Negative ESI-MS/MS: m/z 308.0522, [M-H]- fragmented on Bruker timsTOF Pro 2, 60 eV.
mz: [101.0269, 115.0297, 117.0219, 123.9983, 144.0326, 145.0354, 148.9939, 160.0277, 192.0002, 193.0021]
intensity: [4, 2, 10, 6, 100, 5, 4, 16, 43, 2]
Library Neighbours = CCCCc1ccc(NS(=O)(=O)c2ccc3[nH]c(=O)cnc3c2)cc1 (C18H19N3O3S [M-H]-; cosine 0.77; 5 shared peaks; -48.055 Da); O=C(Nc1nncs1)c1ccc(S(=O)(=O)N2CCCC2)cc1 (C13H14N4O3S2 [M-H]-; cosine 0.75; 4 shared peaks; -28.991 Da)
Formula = C13H15N3O2S2
Smiles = CS(=O)c1ccc(C(=O)Nc2nc(C(C)C)ns2)cc1
